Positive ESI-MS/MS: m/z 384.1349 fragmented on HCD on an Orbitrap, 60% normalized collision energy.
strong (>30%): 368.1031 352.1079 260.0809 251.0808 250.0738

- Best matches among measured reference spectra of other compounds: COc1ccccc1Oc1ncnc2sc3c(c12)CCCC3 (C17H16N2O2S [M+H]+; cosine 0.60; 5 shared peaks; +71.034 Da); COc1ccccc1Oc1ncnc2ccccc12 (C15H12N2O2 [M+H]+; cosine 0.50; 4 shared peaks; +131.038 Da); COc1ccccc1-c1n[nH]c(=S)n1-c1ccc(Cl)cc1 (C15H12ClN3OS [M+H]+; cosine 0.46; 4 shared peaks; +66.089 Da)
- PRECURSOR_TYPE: [M+H]+
- What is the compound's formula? C23H17N3O3
- Neutral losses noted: CH4O (methanol) to 352.1079
- Total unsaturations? 17
- Report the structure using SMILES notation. Oc1ccc2cc(-c3nc4ccccc4[nH]3)c(=Nc3cccc(OC)c3)oc2c1
